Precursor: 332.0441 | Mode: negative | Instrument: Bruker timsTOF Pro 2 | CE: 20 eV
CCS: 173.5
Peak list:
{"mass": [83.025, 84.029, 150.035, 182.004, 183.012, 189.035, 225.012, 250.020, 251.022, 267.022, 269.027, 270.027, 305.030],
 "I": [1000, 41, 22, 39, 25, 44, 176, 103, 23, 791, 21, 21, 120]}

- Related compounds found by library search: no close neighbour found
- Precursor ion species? [M-H]-
- Which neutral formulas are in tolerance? C13H11ClF3N3O2 (+6.6 ppm), C13H8F5N3O2 (-6.9 ppm), C13H9ClFN7O (-8.2 ppm); 87 CHNOPSFCl formulas within 10 ppm
- Suggest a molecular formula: C13H11ClF3N3O2
- Functional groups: amide; benzene ring; aryl fluoride; aryl chloride
- Molecular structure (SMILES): C(NC(=O)C(C)(F)F)(c1ccc(Cl)c(F)c1)c1noc(C)n1
- Name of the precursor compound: N-[(4-chloro-3-fluorophenyl)(5-methyl-1,2,4-oxadiazol-3-yl)methyl]-2,2-difluoropropanamide
